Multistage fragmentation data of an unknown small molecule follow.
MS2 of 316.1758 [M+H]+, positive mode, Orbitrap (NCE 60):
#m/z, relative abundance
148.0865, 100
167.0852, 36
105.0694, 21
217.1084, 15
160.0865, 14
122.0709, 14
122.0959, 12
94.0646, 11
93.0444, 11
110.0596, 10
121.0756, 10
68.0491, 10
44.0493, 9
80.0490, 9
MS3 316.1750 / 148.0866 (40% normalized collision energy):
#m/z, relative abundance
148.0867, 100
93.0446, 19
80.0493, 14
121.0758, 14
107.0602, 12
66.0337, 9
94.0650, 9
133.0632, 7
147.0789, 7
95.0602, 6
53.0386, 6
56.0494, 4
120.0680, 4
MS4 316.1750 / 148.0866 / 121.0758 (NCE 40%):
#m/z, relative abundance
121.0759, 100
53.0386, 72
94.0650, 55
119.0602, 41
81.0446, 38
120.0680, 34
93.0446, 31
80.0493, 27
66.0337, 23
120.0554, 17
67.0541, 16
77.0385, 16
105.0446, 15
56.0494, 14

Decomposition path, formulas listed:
C16H22N5O2+, minus C8H12N2O2 gives C8H10N3+, minus CHN gives C7H9N2+
formula	C16H21N5O2
smiles	CN(C(=O)Cc1c(C)noc1C)C1CN(c2ccc(C)nn2)C1
